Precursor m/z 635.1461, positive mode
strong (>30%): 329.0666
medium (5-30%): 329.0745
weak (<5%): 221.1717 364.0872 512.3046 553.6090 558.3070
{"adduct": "[2M+Na]+", "formula": "C13H14N4O3S", "precursor_ion": "C26H28N8NaO6S2+", "instrument": "Bruker timsTOF Pro 2", "collision_energy": "20 eV", "ccs": "229.0"}
